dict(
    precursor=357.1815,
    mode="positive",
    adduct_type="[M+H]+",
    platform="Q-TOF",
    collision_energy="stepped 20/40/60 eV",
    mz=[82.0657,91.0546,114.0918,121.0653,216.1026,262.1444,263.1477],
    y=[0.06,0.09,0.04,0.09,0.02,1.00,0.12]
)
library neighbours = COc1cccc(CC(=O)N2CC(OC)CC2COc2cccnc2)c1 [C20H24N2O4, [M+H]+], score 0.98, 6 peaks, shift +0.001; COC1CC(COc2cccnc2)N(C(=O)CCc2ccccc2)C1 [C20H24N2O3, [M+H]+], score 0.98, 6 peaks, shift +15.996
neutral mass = 356.1736
candidate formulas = C20H24N2O4 (+1.7 ppm), C15H25ClN6O2 (+4.1 ppm), C13H21FN8O3 (+6.1 ppm); 61 CHNOPSFCl formulas within 10 ppm
formula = C20H24N2O4
precursor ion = C20H25N2O4+
smiles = C1C(OC)CC(COc2cccnc2)N1C(=O)Cc1ccccc1OC
name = 1-[(2S,4R)-4-methoxy-2-[(pyridin-3-yloxy)methyl]pyrrolidin-1-yl]-2-(2-methoxyphenyl)ethan-1-one
